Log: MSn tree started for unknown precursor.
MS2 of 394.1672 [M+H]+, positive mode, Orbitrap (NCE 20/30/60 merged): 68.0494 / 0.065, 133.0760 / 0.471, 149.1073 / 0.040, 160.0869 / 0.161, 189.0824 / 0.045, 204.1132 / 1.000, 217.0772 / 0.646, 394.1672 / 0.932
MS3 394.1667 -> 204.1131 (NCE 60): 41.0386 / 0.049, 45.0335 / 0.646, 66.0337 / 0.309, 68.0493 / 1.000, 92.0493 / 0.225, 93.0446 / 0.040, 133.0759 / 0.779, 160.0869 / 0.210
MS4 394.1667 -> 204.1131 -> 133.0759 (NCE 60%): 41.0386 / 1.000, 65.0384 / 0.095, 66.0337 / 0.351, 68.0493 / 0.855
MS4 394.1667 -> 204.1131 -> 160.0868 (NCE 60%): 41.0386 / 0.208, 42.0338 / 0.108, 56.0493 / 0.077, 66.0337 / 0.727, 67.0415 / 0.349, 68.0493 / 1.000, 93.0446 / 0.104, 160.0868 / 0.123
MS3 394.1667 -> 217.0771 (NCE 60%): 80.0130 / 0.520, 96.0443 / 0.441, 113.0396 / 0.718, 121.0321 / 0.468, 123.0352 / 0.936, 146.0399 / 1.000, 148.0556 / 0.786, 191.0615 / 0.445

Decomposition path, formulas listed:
C21H21FN5O2+ -(C10H7FN2O)-> C11H14N3O+ -(C3H5NO)-> C8H9N2+
C21H21FN5O2+ -(C10H7FN2O)-> C11H14N3O+ -(C2H4O)-> C9H10N3+
C21H21FN5O2+ -(C9H11N3O)-> C12H10FN2O+
formula: C21H20FN5O2
smiles: c1(-c2ccc(F)cc2)ccc(=O)n(CCNC(=O)c2cc(C)nc(C3CC3)n2)n1
